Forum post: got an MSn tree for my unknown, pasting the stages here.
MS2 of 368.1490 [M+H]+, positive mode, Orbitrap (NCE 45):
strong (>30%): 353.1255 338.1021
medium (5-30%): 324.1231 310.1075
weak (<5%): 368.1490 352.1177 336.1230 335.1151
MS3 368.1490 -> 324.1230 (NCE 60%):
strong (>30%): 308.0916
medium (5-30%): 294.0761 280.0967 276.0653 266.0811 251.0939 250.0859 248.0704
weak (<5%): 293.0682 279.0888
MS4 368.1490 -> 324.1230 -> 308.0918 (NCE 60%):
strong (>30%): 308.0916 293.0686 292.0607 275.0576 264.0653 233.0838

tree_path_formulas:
C21H22NO5+ -(C2H4O)-> C19H18NO4+ -(CH4)-> C18H14NO4+
State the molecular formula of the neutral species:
C21H21NO5
What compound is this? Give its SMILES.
c1c2c(cc(OC)c1OC)-c1cc3ccc(OC)c(OC)c3c(=O)n1CC2
Give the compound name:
Oxypalmatine
What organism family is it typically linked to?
Menispermaceae
